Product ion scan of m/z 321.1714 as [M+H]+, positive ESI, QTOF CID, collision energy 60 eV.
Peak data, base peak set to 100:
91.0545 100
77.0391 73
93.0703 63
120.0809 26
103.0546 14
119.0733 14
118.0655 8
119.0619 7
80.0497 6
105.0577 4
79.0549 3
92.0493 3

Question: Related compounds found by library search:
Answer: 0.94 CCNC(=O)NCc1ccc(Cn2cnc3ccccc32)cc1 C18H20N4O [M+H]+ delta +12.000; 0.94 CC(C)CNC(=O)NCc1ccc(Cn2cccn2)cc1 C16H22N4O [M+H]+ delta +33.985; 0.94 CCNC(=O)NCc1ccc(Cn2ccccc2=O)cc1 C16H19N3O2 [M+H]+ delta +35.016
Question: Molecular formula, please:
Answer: C19H20N4O
Question: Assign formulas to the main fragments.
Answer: 93.0703 C7H9+, 91.0545 C7H7+, 77.0391 C6H5+
Question: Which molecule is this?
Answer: 1-({4-[(1H-1,3-benzodiazol-1-yl)methyl]phenyl}methyl)-3-(prop-2-en-1-yl)urea
Question: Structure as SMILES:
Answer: C=CCNC(=O)NCc1ccc(Cn2cnc3ccccc32)cc1
